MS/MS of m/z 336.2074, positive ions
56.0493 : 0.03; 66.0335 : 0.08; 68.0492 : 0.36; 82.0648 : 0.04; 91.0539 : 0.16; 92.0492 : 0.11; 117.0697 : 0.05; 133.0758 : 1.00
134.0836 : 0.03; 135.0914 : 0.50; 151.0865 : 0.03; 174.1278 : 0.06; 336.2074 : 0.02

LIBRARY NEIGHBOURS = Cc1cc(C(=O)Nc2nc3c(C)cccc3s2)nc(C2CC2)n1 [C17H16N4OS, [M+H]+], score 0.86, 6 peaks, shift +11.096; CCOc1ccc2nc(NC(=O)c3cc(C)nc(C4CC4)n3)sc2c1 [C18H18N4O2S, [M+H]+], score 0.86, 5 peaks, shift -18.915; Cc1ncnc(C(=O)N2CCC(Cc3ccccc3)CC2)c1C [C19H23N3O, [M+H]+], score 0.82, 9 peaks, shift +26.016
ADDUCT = [M+H]+
FORMULA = C21H25N3O
DIAGNOSTIC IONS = 91.0539 = benzyl/tropylium
SMILES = Cc1cc(C(=O)N2CCC(Cc3ccccc3)CC2)nc(C2CC2)n1
INSTRUMENT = Orbitrap ID-X
COLLISION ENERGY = NCE 60
